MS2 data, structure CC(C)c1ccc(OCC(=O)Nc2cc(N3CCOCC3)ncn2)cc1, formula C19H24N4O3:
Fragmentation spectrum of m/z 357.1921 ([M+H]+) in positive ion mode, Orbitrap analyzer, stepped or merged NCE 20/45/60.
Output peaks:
357.192=100 <C19H25N4O3+> | 221.104=24 <C10H13N4O2+> | 181.109=24 <C8H13N4O+> | 180.101=17 <C8H12N4O+> | 191.093=14 <C9H11N4O+>
193.109=13 <C9H13N4O+> | 149.082=6 <C7H9N4+> | 135.066=6 <C6H7N4+> | 123.079=5 <C6H9N3+> | 222.112=5
192.101=5 <C11H14NO2+> | 339.182=5 <C19H23N4O2+>
